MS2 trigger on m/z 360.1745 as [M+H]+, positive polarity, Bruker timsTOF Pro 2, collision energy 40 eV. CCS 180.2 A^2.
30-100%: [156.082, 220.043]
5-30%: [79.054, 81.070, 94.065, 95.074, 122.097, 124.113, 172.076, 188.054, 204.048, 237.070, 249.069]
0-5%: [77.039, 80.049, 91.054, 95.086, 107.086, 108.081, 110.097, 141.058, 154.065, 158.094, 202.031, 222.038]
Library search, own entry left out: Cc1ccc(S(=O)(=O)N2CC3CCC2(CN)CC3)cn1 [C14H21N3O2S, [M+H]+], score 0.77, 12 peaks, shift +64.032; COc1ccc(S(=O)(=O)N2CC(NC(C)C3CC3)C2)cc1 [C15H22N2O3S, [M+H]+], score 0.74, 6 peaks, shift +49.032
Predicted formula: C19H25N3O2S
From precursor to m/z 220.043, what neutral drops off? C8H16N2
How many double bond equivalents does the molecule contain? 9
Substructure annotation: primary amine, sulfonamide, benzene ring, pyridine, pyrrolidine
Compound: 1-{5-[(5,7-dimethylquinolin-8-yl)sulfonyl]-5-azaspiro[3.4]octan-7-yl}methanamine
Output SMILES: Cc1cc(C)c2cccnc2c1S(=O)(=O)N1CC(CN)CC12CCC2
